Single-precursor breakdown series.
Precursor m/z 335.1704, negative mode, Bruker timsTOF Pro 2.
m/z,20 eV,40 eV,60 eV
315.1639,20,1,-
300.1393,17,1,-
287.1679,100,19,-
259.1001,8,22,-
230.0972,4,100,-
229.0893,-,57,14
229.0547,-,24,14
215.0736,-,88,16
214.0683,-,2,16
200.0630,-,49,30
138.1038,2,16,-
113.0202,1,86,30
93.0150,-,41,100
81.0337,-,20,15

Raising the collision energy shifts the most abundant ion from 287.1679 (C16H20FN4-) to 93.0150 (C6H2F-).
- Adduct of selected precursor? [M-H]-
- Which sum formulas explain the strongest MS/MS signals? 315.1639 C17H20FN4O-, 300.1393 C16H17FN4O-, 287.1679 C16H20FN4-, 259.1001 C13H12FN4O-, 229.0893 C12H10FN4-, 138.1038 C7H12N3-, 113.0202 C6H3F2-, 93.0150 C6H2F-
- Deduce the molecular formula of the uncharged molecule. C17H22F2N4O
- Propose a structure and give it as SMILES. CC(c1cc(F)ccc1F)N(C)C(=O)Nc1cnn(C(C)(C)C)c1
